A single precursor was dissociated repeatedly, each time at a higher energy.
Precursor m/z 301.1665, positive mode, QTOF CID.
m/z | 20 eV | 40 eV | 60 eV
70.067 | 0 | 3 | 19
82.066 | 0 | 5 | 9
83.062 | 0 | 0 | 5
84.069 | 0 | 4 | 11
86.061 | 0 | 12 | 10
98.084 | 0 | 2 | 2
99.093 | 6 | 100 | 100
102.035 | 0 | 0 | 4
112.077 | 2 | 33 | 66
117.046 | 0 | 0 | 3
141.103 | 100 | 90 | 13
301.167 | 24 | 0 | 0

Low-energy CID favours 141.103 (C7H13N2O+), whereas high-energy CID favours 99.093 (C5H11N2+).
Precursor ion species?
[M+H]+
Assign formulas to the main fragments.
141.103 C7H13N2O+; 112.077 C6H10NO+; 99.093 C5H11N2+; 86.061 C4H8NO+; 84.069 C4H8N2+; 70.067 C4H8N+
What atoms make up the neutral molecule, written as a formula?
C16H20N4O2
Proposed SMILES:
CC(=O)N1CCN(CCC(=O)Nc2ccc(C#N)cc2)CC1
